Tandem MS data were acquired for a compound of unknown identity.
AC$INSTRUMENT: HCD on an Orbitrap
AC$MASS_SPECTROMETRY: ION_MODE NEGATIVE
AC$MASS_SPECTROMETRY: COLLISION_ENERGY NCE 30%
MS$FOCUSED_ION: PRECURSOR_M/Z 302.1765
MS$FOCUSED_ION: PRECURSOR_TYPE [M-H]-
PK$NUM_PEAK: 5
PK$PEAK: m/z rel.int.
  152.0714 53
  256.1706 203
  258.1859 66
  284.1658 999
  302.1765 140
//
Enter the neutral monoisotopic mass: 303.1834
Precursor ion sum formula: C18H24NO3-
Which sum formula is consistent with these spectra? C18H25NO3
Q: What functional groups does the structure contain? carboxylic acid, amide, benzene ring
Structure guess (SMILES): C1CCCC(C(=O)NC(C)CCc2ccccc2)C1C(=O)O
